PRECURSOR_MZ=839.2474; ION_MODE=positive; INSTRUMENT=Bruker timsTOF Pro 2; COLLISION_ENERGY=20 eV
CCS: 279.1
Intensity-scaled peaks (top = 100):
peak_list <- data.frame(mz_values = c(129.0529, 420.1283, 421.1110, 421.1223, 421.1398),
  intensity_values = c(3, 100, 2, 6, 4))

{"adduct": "[2M+H]+", "neutral_mass": "419.1205", "precursor_ion": "C38H33F6N10O6+", "fragments": "420.1283 C19H17F3N5O3+", "formula": "C19H16F3N5O3", "rdbe": "13", "smiles": "O=C(Nc1ccc(-n2ncc3c(=O)[nH]cnc32)cc1)C1C2CCC(O2)C1C(F)(F)F"}
